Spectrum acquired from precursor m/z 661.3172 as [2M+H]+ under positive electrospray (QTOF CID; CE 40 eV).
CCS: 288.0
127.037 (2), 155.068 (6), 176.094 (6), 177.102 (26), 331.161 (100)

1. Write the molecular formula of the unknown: C19H20F2N2O
2. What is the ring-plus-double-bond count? 10
3. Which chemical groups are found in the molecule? lactam, aniline nitrogen, benzene ring, aryl fluoride
4. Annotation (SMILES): c12ccc(NC(CC)c3cc(F)ccc3F)cc1CCCC(=O)N2
